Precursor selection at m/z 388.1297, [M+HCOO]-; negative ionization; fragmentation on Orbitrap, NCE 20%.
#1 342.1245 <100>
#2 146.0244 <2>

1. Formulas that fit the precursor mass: C21H17N3O2 (-1.7 ppm), C11H23FN3O6P (+1.9 ppm), C14H14FN9O (+2.8 ppm), C12H25NO8S (+4.1 ppm), C16H20F3N3S (-4.4 ppm); 29 CHNOPSFCl formulas within 5 ppm
2. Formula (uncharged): C21H17N3O2
3. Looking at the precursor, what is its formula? C22H18N3O4-
4. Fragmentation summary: 342.1245 C21H16N3O2-
5. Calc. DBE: 15
6. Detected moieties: imide, nitrile, benzene ring, indole
7. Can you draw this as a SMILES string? N#Cc1ccc2[nH]cc(CCCCN3C(=O)c4ccccc4C3=O)c2c1
